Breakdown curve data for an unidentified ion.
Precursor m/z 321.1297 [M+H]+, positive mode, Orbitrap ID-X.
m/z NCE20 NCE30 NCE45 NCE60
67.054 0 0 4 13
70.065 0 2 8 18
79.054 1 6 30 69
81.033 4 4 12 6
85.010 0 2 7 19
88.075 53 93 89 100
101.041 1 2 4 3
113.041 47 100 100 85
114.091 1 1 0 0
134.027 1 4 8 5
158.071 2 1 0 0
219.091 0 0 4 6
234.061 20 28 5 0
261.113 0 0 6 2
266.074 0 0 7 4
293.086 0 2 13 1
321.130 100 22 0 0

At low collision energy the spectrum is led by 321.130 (C13H25N2O3S2+); at high energy, 88.075 (C4H10NO+) takes over.
1. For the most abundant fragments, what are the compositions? 234.061 C9H16NO2S2+, 113.041 C6H9S+, 88.075 C4H10NO+, 85.010 C4H5S+, 81.033 C5H5O+, 70.065 C4H8N+
2. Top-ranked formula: C13H24N2O3S2
3. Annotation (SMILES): C1CC1S(=O)(=O)NCC1(N2CCOCC2)CCSCC1
